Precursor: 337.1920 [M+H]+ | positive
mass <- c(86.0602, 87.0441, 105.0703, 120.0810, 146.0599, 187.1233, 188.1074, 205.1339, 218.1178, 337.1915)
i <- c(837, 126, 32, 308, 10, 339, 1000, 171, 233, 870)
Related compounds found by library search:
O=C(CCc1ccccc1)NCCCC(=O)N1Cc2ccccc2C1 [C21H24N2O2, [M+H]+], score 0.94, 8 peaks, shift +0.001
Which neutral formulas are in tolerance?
C21H24N2O2 (+2.8 ppm), C16H22F2N6 (-8.0 ppm), C14H29N2O5P (+9.9 ppm); 31 CHNOPSFCl formulas within 10 ppm
Best-fit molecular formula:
C21H24N2O2
What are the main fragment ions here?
188.1074 C12H14NO+; 187.1233 C12H15N2+; 86.0602 C4H8NO+
Resolved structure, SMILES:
Cc1ccccc1CC(=O)NCCCC(=O)N1Cc2ccccc2C1
Instrument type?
Bruker timsTOF Pro 2
Energy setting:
20 eV
CCS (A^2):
187.3
